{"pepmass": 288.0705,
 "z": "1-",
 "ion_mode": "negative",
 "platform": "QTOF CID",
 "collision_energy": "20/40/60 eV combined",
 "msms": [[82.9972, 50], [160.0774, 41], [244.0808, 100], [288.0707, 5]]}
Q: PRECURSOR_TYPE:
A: [M-H]-
Q: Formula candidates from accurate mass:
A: C7H17ClFN5O2S (+0.8 ppm), C13H9F2N5O (+0.9 ppm), C15H15NO3S (+1.8 ppm), C9H17F2NO5S (-6.1 ppm); 37 CHNOPSFCl formulas within 10 ppm
Q: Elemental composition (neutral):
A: C15H15NO3S
Q: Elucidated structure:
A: CC(C)(C(=O)O)c1ccc(NC(=O)c2cccs2)cc1
Q: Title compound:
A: 2-methyl-2-[4-(thiophene-2-amido)phenyl]propanoic acid
